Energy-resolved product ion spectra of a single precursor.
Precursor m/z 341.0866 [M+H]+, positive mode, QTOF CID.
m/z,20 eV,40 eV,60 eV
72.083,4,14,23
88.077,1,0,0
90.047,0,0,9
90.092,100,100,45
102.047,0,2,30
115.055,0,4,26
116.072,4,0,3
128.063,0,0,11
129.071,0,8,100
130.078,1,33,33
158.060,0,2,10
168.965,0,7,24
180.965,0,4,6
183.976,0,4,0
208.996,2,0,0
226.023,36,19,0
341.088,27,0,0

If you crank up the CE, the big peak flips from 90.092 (C4H12NO+) to 129.071 (C10H9+).
1. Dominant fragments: 226.023 C10H13BrN+, 168.965 C7H6Br+, 130.078 C10H10+, 129.071 C10H9+, 128.063 C10H8+, 115.055 C9H7+, 90.092 C4H12NO+, 72.083 C4H10N+
2. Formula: C15H21BrN2O2
3. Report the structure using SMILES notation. CC(CO)N(C)C(=O)NCC1(c2cccc(Br)c2)CC1
